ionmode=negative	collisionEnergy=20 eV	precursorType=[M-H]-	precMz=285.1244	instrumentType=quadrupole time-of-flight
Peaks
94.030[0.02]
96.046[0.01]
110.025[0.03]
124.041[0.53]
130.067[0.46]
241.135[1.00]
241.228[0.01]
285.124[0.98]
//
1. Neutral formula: C16H18N2O3
2. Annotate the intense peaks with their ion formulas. 241.135 C15H17N2O-, 130.067 C9H8N-, 124.041 C6H6NO2-, 110.025 C5H4NO2-
3. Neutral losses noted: CO2 (carbon dioxide) to 241.135
4. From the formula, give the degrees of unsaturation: 9
5. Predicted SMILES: c1ccc2cc(C(=O)N3CCCC(C(=O)O)C3)n(C)c2c1
